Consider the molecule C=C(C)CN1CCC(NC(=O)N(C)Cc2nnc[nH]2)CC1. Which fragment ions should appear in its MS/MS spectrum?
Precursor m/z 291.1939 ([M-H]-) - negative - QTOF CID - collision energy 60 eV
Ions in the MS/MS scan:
mz <- c(111.0679, 109.0526, 81.0335, 68.0260)
I <- c(75, 5, 100, 14)
annotation <- c("C4H7N4-", "C4H5N4-", "C5H5O-", "C2H2N3-")
Collision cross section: 173.7
